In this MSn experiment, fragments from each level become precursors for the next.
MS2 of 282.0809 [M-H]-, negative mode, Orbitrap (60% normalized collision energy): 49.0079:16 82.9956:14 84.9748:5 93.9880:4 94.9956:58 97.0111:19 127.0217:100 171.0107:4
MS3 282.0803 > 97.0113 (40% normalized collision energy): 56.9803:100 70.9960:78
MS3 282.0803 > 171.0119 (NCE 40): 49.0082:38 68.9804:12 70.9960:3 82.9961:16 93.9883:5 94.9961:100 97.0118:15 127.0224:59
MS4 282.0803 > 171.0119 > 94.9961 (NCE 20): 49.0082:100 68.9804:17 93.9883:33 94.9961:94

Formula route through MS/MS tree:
C13H16NO4S- -(C8H11NO4)-> C5H5S-
{"formula": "C13H17NO4S", "smiles": "COCc1ccsc1C(=O)N1CCCC(C(=O)O)C1"}
